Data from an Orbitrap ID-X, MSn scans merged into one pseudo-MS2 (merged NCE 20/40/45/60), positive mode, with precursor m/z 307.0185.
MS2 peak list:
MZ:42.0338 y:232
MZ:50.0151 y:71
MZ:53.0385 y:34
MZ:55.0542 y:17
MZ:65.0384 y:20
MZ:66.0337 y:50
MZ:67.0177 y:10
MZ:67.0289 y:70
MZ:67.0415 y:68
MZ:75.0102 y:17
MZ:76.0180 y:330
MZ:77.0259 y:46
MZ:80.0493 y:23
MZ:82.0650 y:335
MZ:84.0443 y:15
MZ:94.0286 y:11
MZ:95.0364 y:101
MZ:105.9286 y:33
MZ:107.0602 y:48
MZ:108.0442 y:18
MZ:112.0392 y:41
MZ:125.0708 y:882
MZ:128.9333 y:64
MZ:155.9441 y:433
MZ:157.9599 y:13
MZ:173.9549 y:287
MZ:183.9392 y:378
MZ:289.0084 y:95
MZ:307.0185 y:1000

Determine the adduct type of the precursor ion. [M+H]+
Anyone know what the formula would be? C12H11BrN4O
Identify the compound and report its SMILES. Cc1cc(C)nc(NC(=O)c2cncc(Br)c2)n1
